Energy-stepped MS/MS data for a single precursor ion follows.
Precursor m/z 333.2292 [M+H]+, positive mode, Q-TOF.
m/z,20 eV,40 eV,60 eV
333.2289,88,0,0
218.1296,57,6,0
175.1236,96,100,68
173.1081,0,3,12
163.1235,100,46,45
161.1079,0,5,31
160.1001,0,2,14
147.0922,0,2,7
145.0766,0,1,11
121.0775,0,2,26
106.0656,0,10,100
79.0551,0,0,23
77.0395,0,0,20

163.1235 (C10H15N2+) is most intense at low collision energy but is overtaken by 106.0656 (C7H8N+) at high collision energy.
Formula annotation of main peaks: 218.1296 C12H16N3O+; 175.1236 C11H15N2+; 173.1081 C11H13N2+; 163.1235 C10H15N2+; 161.1079 C10H13N2+; 160.1001 C10H12N2+; 145.0766 C9H9N2+; 121.0775 C7H9N2+. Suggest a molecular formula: C18H28N4O2. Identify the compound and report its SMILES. Cc1ccc(CNC(=O)NCC2CCC(O)C2)c(N2CCCC2)n1.
